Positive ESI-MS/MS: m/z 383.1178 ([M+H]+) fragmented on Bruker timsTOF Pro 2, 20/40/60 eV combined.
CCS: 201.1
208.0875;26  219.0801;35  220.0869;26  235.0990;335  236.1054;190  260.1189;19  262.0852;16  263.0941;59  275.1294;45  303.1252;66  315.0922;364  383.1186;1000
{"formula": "C19H18N4O3S", "fragments": "315.0922 C15H15N4O2S+; 303.1252 C18H15N4O+; 275.1294 C17H15N4+; 263.0941 C15H11N4O+; 235.0990 C14H11N4+", "name": "N-{3-[(6-methanesulfonylquinazolin-4-yl)amino]phenyl}cyclopropanecarboxamide", "smiles": "CS(=O)(=O)c1ccc2ncnc(Nc3cccc(NC(=O)C4CC4)c3)c2c1"}
